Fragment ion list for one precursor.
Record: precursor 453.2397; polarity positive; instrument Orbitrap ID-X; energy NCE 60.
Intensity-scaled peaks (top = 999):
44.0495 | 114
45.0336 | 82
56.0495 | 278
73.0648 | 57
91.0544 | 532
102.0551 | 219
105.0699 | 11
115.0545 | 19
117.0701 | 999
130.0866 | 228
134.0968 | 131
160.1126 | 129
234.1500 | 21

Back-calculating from [M+H]+, 453.2397 - 1.0073 yields a neutral mass of 452.2324 Da.
Neutral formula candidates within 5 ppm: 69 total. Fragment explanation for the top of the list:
C23H33FN2O6 +0.4 ppm, 100%
C19H32N8O3S +1.4 ppm, 100%
C24H29FN6O2 -2.6 ppm, 100%
C26H32N2O5 +2.9 ppm, 100%
Result: C26H32N2O5 (+2.9 ppm, RDBE 12). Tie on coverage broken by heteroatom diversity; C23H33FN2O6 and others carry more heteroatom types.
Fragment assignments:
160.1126 C11H14N+, loss of C15H19NO5
134.0968 C9H12N+, loss of C17H21NO5
130.0866 C6H12NO2+, loss of C20H21NO3
117.0701 C9H9+, loss of C17H24N2O5
102.0551 C4H8NO2+, loss of C22H25NO3
91.0544 C7H7+, loss of C19H26N2O5; benzyl/tropylium
56.0495 C3H6N+, loss of C23H27NO5
Record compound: Delapril [C26H32N2O5] OC(=O)CN(C(=O)C(C)NC(CCc1ccccc1)C(=O)OCC)C1Cc2ccccc2C1
Compound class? Peptoid-peptide hybrids
